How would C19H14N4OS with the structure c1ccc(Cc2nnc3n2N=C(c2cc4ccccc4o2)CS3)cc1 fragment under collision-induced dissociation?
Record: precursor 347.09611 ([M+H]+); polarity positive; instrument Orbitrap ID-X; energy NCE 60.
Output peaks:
+++ (over 30%) at m/z 91.05414 [C7H7+], 117.05721 [C8H7N+].
++ (5 to 30%) at m/z 144.04431 [C9H6NO+], 145.07593, 156.04423 [C10H6NO+], 157.05214 [C10H7NO+], 175.03249 [C9H7N2S+], 204.05907 [C10H10N3S+].
